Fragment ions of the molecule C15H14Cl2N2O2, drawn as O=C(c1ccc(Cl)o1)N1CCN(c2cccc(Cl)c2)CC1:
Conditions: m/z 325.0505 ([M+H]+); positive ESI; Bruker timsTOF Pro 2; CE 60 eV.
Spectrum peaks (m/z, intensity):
72.9840  37%, 100.9792  10%, 118.0653  4%, 128.9745  100%, 154.0425  3%
CCS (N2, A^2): 176.9
